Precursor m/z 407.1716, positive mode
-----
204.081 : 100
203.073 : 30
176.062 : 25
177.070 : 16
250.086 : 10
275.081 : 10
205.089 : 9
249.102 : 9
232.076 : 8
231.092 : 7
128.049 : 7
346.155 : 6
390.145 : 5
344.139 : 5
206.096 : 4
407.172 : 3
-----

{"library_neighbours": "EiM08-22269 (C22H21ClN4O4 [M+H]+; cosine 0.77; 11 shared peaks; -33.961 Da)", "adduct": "[M+H]+", "formula": "C22H22N4O4", "fragments": "275.081 C17H11N2O2+, 249.102 C16H13N2O+, 232.076 C16H10NO+, 231.092 C16H11N2+, 205.089 C15H11N+, 204.081 C15H10N+, 203.073 C15H9N+, 128.049 C9H6N+", "class": "Organoheterocyclic compounds > Quinolines and derivatives > Phenylquinolines", "smiles": "C(CCNC(N)=O)C(NC(=O)c1cc(-c2ccccc2)nc2ccccc12)C(=O)O", "name": "EiM08-12208", "instrument": "Orbitrap ID-X, MSn scans merged into one pseudo-MS2", "collision_energy": "stepped or merged NCE 20/30/40/60"}
